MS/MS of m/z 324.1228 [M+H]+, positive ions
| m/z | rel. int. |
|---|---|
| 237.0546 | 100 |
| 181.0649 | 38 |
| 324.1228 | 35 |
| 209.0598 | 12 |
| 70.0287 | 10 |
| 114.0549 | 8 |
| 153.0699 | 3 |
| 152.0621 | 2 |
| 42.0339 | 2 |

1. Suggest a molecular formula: C19H17NO4
2. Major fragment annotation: 237.0546 C15H9O3+; 209.0598 C14H9O2+; 181.0649 C13H9O+; 114.0549 C5H8NO2+; 70.0287 C3H4NO+
3. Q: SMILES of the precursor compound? O=C(c1c(-c2ccccc2)oc2ccc(O)cc12)N1CCOCC1
4. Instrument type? Orbitrap ID-X
5. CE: stepped or merged NCE 20/30/60
